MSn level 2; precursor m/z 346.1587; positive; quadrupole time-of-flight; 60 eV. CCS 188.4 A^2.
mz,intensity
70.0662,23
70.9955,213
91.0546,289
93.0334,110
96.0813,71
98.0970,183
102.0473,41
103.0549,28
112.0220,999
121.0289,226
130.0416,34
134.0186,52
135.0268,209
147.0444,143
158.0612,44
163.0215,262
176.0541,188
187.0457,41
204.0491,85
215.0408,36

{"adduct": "[M+H]+", "formula": "C18H23N3O2S", "smiles": "Cc1nc(COc2cccc(C(=O)NC3CCN(C)CC3)c2)cs1"}
